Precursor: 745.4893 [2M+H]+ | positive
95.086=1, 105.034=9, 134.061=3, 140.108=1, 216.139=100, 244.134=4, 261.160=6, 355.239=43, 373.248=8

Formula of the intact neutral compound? C22H32N2O3. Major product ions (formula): 355.239 C22H31N2O2+; 216.139 C14H18NO+; 105.034 C7H5O+. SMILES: CCC1(C(=O)NCC2CCCCC2O)CCN(C(=O)c2ccccc2)CC1. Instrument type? Bruker timsTOF Pro 2. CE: 60 eV. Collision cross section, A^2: 288.4.
